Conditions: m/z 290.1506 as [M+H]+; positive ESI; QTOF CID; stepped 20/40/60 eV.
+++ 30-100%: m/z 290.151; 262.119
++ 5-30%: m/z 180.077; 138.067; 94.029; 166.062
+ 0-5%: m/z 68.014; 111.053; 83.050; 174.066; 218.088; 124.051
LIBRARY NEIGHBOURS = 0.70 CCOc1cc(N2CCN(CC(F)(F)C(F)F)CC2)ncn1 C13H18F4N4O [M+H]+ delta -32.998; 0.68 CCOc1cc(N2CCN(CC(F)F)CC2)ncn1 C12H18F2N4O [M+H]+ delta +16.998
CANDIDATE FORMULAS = C15H19N3O3 (+2.4 ppm), C13H21F2N3S (+3.1 ppm), C12H23ClF3NO (+4.5 ppm), C9H21F2N3O5 (-5.5 ppm); 19 CHNOPSFCl formulas within 10 ppm
FORMULA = C15H19N3O3
SMILES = CCOc1cc(N2CCOC(c3ccc(C)o3)C2)ncn1
NAME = 4-(6-ethoxypyrimidin-4-yl)-2-(5-methylfuran-2-yl)morpholine
